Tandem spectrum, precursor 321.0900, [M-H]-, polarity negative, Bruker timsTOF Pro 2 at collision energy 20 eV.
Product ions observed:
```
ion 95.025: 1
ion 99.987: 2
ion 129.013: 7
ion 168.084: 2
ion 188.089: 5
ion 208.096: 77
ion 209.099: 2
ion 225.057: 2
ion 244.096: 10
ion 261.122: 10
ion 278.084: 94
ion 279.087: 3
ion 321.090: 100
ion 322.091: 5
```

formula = C13H17F3N2O2S
smiles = O=C(CC1CCC(C(F)(F)F)CC1)NCc1csc(=O)[nH]1
name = N-[(2-oxo-2,3-dihydro-1,3-thiazol-4-yl)methyl]-2-[4-(trifluoromethyl)cyclohexyl]acetamide
